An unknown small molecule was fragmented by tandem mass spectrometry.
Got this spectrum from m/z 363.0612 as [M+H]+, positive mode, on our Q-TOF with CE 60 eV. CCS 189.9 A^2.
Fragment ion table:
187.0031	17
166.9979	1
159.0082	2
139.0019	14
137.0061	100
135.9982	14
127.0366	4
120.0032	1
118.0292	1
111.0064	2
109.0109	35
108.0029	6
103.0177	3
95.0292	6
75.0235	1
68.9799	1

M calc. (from [M+H]+): 363.0612 - 1.0073 = 362.0539 Da
How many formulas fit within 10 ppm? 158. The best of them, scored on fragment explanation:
C17H12F2N2O3S +0.7 ppm, 100%
C10H12F2N8OS2 -1.2 ppm, 100%
C15H14F4N2S2 +1.3 ppm, 100%
C12H10N8O4S -1.8 ppm, 100%
C17H12F2N2O3S and C15H14F4N2S2 explain the fragments about equally well. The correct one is C17H12F2N2O3S (+0.7 ppm, RDBE 12).
What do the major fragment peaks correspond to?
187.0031 C8H5F2OS+, loss of C9H8N2O2
137.0061 C7H5OS+, loss of C10H8F2N2O2
135.9982 C7H4OS+, loss of C10H9F2N2O2
109.0109 C6H5S+, loss of C11H8F2N2O3
108.0029 C6H4S+, loss of C11H9F2N2O3
103.0177 C7H3O+, loss of C10H10F2N2O2S
Fragment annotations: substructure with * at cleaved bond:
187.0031 *C(=O)c1ccc(SC(F)F)cc1
137.0061 *Sc1ccc(C(*)=O)cc1
135.9982 *Sc1ccc(C(*)=O)cc1
109.0109 *Sc1ccc(*)cc1
Identification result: 4-[(difluoromethyl)sulfanyl]-N-(2-methyl-1,3-dioxo-2,3-dihydro-1H-isoindol-5-yl)benzamide (C17H12F2N2O3S) with SMILES CN1C(=O)c2ccc(NC(=O)c3ccc(SC(F)F)cc3)cc2C1=O.
